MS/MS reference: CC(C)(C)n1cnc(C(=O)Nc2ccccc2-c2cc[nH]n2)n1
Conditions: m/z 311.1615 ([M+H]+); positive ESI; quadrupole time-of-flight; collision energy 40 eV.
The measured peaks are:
# intense (30-100%)
186.0670 [C10H8N3O+], 237.0887 [C12H9N6+]
# moderate (5-30%)
182.0721, 168.0564 [C10H6N3+], 155.0616
# faint (0-5%)
209.0827 [C12H9N4+], 154.0659, 160.0874 [C9H10N3+], 96.0197 [C3H2N3O+], 141.0454 [C9H5N2+]
CCS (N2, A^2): 176.6
